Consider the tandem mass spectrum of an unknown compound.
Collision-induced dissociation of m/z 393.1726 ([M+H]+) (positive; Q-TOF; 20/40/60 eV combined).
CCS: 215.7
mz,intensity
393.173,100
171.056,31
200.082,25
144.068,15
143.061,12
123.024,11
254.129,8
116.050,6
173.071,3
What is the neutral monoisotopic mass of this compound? 392.1649. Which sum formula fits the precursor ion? C22H22FN4O2+. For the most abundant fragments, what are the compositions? 254.129 C15H16N3O+; 144.068 C9H8N2+; 123.024 C7H4FO+. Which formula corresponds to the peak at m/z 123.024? C7H4FO+. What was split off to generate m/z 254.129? C7H6FNO. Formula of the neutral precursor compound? C22H21FN4O2. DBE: 14. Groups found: amide, benzene ring, piperidine, imidazole, aryl fluoride. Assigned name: 4-fluoro-N-{1-[4-(1H-imidazol-1-yl)benzoyl]piperidin-4-yl}benzamide. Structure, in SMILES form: O=C(NC1CCN(C(=O)c2ccc(-n3ccnc3)cc2)CC1)c1ccc(F)cc1.
